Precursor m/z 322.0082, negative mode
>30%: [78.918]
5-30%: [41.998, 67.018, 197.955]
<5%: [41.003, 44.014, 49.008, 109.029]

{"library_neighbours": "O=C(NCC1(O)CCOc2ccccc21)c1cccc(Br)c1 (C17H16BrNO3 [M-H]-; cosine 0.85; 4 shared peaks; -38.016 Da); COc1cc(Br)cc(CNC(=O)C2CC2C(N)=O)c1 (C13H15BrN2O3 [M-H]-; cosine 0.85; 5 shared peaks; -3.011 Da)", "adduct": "[M-H]-", "formula": "C14H14BrNO3", "groups": "amide, alcohol, benzene ring, furan, aryl bromide", "smiles": "O=C(NCCC(O)c1ccoc1)c1cccc(Br)c1", "instrument": "Orbitrap ID-X", "collision_energy": "60% (normalized)"}
